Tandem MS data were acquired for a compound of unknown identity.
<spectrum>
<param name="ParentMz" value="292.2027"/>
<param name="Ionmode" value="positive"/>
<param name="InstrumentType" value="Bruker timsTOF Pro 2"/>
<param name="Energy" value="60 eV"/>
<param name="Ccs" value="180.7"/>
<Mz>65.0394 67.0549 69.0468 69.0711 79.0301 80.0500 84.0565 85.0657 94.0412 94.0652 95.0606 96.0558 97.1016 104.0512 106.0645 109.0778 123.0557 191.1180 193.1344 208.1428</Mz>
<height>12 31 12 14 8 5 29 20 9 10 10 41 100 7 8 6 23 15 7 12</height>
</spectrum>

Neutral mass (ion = [M+H]+): 292.2027 - 1.0073 = 291.1954 Da.
My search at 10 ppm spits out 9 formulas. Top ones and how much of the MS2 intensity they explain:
C9H25N9S +0.2 ppm, 68%
C16H25N3O2 +2.6 ppm, 93%
C14H30NO3P -3.1 ppm, 74%
C9H22FN9O +7.9 ppm, 88%
C11H23F2N7 -9.9 ppm, 67%
Best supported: C16H25N3O2, mass error +2.6 ppm, RDBE 6.
Main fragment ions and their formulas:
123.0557 C6H7N2O+, loss of C10H19NO
97.1016 C7H13+, loss of C9H13N3O2
96.0558 C4H6N3+, loss of C12H20O2
84.0565 C3H6N3+, loss of C13H20O2
67.0549 C5H7+, loss of C11H19N3O2
Rough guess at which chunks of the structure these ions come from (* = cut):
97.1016 *C1CCCC(C)C1
96.0558 *Cn1cc(N*)cn1
84.0565 *Nc1cnn(*)c1
Identity: 3-methyl-N-{1-[(oxolan-2-yl)methyl]-1H-pyrazol-4-yl}cyclohexane-1-carboxamide, C16H25N3O2, structure CC1CCCC(C(=O)Nc2cnn(CC3CCCO3)c2)C1.
